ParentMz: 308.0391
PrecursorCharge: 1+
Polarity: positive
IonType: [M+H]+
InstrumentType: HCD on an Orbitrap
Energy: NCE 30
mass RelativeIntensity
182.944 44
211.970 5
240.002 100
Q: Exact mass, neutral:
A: 307.0320
Q: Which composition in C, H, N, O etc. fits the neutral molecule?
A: C13H14BrN3O
Q: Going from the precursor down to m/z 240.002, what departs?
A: C3H4N2
Q: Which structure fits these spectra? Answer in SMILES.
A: O=C(NCCCn1ccnc1)c1ccccc1Br
Q: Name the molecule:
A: 2-bromo-N-[3-(1H-imidazol-1-yl)propyl]benzamide
